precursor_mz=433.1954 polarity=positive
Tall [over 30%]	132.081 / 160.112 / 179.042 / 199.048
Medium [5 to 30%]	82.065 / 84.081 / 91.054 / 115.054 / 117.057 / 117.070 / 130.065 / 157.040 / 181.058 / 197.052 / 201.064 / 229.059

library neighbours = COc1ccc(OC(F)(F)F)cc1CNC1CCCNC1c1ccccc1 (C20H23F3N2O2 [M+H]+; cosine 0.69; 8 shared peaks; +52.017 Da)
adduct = [M+H]+
formula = C21H23F3N6O
precursor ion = C21H24F3N6O+
diagnostic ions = 91.054 = benzyl/tropylium, 84.081 = tetrahydropyridinium (piperidine type)
name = Vofopitant
smiles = COc1ccc(-n2nnnc2C(F)(F)F)cc1CNC1CCCNC1c1ccccc1
instrument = Orbitrap ID-X
collision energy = 60% (normalized)
